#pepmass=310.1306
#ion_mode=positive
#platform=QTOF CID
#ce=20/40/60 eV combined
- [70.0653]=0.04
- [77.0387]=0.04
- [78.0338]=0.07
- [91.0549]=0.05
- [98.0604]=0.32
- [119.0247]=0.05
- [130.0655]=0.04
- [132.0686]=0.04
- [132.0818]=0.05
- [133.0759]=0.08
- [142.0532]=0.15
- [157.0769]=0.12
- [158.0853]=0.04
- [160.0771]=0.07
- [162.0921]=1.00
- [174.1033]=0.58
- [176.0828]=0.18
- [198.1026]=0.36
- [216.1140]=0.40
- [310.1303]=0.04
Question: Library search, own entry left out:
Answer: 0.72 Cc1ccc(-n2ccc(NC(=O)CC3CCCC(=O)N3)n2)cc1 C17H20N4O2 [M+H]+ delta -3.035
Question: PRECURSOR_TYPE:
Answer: [M+H]+
Question: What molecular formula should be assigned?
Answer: C16H15N5O2
Question: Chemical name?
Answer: 2-phenyl-4-{[1,2,3,4]tetrazolo[1,5-a]pyridine-6-carbonyl}morpholine
Question: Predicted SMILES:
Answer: O=C(c1ccc2nnnn2c1)N1CCOC(c2ccccc2)C1
